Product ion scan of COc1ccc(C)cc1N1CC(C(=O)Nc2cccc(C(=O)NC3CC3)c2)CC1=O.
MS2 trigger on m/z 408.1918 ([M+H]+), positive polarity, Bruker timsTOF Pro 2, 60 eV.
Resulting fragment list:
91.055(5) "C7H7+",105.070(5) "C8H9+",107.073(14) "C7H9N+",117.058(5) "C8H7N+",120.045(5) "C7H6NO+",122.097(4) "C8H12N+",134.061(79) "C8H8NO+",135.068(100) "C8H9NO+",146.061(6) "C9H8NO+",148.076(5) "C9H10NO+",150.092(41) "C9H12NO+",174.056(9) "C10H8NO2+"
CCS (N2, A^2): 193.2
